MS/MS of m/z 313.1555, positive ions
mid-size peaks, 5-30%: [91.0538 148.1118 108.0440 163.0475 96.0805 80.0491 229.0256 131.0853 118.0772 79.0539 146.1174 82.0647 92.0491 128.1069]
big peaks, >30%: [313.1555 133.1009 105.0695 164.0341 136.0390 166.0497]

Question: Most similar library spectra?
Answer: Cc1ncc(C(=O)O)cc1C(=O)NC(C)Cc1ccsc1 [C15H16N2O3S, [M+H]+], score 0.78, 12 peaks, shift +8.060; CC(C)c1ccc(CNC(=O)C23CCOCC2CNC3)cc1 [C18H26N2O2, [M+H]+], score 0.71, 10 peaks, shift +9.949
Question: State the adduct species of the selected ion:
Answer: [M+H]+
Question: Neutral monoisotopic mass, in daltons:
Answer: 312.1474
Question: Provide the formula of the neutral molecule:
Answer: C18H20N2O3
Question: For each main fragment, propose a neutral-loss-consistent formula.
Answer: 166.0497 C8H8NO3+; 164.0341 C8H6NO3+; 148.1118 C10H14N+; 136.0390 C7H6NO2+; 133.1009 C10H13+; 108.0440 C6H6NO+; 105.0695 C8H9+; 91.0538 C7H7+
Question: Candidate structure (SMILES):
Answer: c1(C(C)C)ccc(CNC(=O)c2cc(C(=O)O)cnc2C)cc1
Question: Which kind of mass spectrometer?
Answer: Orbitrap ID-X
Question: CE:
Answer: stepped or merged NCE 20/30/45/60
